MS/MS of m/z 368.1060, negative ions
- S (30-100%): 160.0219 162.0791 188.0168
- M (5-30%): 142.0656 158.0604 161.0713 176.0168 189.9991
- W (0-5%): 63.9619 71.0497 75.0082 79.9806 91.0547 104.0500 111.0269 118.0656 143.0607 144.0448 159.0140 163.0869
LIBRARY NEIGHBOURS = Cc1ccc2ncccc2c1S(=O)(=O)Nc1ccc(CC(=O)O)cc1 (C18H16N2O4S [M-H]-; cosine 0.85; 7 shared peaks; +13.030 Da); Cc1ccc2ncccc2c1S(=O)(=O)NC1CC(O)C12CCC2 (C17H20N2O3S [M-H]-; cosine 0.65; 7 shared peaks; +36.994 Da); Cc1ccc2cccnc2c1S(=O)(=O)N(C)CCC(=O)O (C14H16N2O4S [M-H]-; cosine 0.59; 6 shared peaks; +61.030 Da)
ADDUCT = [M-H]-
CANDIDATE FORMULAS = C20H12FN7 (-1.5 ppm), C9H20ClF4N7S (+2.0 ppm), C16H29Cl2NS2 (+3.9 ppm), C19H19N3O3S (-3.9 ppm); 52 CHNOPSFCl formulas within 5 ppm
FORMULA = C19H19N3O3S
PRECURSOR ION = C19H18N3O3S-
SMILES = c1(NS(=O)(=O)c2c(C)ccc3cccnc23)ccc(CC(=O)NC)cc1
INSTRUMENT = Orbitrap ID-X
COLLISION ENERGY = 60% (normalized)
